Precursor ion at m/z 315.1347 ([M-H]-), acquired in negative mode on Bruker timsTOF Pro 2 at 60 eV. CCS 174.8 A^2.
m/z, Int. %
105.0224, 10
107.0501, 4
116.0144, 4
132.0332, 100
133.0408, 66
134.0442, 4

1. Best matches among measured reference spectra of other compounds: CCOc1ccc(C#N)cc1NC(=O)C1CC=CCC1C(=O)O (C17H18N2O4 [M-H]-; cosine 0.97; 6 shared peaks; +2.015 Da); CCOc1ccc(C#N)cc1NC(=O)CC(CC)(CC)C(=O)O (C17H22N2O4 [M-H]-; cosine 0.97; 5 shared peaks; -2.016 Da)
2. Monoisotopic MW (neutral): 316.1423
3. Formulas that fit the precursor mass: C17H20N2O4 (-1.0 ppm), C8H22FN6O4P (-1.4 ppm), C13H27F2O2PS (-5.6 ppm), C16H25ClO4 (-6.8 ppm), C11H22F2N2O6 (-8.3 ppm); 46 CHNOPSFCl formulas within 10 ppm
4. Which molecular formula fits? C17H20N2O4
5. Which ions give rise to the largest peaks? 133.0408 C7H5N2O-, 132.0332 C7H4N2O-, 107.0501 C7H7O-
6. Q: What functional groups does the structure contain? carboxylic acid; amide; nitrile; benzene ring
7. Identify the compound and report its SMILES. CCOc1ccc(C#N)cc1NC(=O)CC1(C(=O)O)CCCC1
